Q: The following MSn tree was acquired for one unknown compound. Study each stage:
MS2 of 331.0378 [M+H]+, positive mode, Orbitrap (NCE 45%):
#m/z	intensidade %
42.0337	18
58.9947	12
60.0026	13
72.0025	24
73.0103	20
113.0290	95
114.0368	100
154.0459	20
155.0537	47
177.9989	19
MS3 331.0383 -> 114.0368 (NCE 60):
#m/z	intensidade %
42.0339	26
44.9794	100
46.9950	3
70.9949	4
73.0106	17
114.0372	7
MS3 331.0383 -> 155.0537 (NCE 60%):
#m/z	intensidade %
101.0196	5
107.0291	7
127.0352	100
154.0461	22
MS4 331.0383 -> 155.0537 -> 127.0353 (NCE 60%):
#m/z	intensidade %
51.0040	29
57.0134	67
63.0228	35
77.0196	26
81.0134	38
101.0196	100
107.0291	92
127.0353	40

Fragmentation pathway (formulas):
C13H13F2N2O2S2+ -(C8H5F2NO2S)-> C5H8NS+
1. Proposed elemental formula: C13H12F2N2O2S2
2. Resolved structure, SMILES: Cc1nc(C)c(S(=O)(=O)N2CCc3c(F)cc(F)cc32)s1
